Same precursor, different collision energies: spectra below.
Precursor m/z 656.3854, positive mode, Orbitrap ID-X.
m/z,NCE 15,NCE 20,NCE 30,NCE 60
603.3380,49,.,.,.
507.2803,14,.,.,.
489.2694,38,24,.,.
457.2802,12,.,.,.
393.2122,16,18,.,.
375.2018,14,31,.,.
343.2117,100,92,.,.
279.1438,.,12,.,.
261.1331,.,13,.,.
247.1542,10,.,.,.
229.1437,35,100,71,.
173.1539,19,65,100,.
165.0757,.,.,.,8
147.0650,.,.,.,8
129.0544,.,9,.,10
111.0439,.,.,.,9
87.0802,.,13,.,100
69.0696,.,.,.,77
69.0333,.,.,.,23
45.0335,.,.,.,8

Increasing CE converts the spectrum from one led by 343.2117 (C18H31O6+) to one led by 87.0802 (C5H11O+).
By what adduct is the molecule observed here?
[M+NH4]+
What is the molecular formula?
C30H54O14
In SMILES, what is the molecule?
CCC(C)C(O)C(=O)OC(C(=O)OC(C(=O)OC(C(=O)OCC(O)C(O)C(O)C(O)CO)C(C)CC)C(C)CC)C(C)CC
